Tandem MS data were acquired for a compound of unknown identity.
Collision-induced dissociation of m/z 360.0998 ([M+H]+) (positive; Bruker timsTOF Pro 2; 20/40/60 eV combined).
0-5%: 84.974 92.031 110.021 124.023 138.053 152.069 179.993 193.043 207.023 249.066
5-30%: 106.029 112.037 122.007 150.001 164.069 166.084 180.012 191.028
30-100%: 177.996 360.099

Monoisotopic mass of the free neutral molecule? 359.0915
PRECURSOR_FORMULA: C15H17F3N3O2S+
Main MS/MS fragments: 180.012 C8H6NO2S+; 177.996 C8H4NO2S+; 166.084 C7H11F3N+; 164.069 C7H9F3N+; 150.001 C7H4NOS+
Which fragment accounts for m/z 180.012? C8H6NO2S+
What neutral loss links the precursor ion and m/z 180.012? C7H11F3N2
Composition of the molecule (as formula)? C15H16F3N3O2S
double_bond_equivalents: 8
Groups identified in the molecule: amide, tertiary amine, pyrrolidine, furan, thiazole, trifluoromethyl
Report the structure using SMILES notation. O=C(NCC1CCN(CC(F)(F)F)C1)c1csc(-c2ccoc2)n1
Compound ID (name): 2-(furan-3-yl)-N-{[1-(2,2,2-trifluoroethyl)pyrrolidin-3-yl]methyl}-1,3-thiazole-4-carboxamide
